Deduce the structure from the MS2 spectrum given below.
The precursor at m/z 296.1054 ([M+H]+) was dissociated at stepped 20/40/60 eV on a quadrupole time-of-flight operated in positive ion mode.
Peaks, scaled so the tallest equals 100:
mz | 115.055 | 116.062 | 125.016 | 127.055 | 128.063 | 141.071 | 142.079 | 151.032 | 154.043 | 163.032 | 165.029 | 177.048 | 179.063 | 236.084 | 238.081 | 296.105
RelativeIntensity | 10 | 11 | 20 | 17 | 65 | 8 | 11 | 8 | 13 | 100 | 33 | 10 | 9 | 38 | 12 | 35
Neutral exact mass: 295.0975
Precursor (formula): C15H19ClNO3+
What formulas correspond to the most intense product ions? 236.084 C13H15ClNO+, 163.032 C10H8Cl+, 128.063 C10H8+
What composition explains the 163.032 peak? C10H8Cl+
Which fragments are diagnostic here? 125.016 = chlorobenzyl
What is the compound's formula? C15H18ClNO3
State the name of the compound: [2-(3-chlorophenyl)-1-methyl-6-oxopiperidin-3-yl]methyl acetate
Please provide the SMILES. CC(=O)OCC1CCC(=O)N(C)C1c1cccc(Cl)c1
